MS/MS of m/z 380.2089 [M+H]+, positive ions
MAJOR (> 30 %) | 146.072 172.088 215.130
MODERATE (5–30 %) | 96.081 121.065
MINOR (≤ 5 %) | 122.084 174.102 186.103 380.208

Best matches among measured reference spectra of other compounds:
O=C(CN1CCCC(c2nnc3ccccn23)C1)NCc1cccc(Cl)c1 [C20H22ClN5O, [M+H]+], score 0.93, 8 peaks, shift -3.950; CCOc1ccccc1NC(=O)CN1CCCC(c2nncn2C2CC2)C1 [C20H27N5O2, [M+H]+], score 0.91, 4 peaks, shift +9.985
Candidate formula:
C21H25N5O2
SMILES:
COc1cccc(CNC(=O)CN2CCCC(c3nnc4ccccn34)C2)c1
Which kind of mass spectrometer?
Bruker timsTOF Pro 2
Energy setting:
40 eV
Collision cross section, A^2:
197.5
